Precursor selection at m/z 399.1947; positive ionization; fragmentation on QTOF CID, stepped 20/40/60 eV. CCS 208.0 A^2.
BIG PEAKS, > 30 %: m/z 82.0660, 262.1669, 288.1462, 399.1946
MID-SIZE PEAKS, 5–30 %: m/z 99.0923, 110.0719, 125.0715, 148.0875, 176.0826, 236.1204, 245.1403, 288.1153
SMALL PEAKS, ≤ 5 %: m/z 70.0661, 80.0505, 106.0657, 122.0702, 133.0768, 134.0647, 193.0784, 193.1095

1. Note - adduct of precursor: [M+H]+
2. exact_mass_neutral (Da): 398.1867
3. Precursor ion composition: C20H24FN6O2+
4. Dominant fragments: 288.1462 C14H18N5O2+, 288.1153 C15H15FN3O2+, 236.1204 C12H15FN3O+, 193.0784 C10H10FN2O+, 122.0702 C6H8N3+, 99.0923 C5H11N2+, 82.0660 C5H8N+
5. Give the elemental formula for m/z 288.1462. C14H18N5O2+
6. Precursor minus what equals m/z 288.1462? C6H6FN
7. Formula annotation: C20H23FN6O2
8. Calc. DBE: 12
9. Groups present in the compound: tertiary amine, urea, benzene ring, pyrrolidine, pyrazole, aryl fluoride
10. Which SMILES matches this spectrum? N1(Cc2cc(-c3cnn(C)c3C)no2)CCC(NC(=O)Nc2ccc(F)cc2)C1
11. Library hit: 3-(1-{[3-(1,5-dimethyl-1H-pyrazol-4-yl)-1,2-oxazol-5-yl]methyl}pyrrolidin-3-yl)-1-(4-fluorophenyl)urea
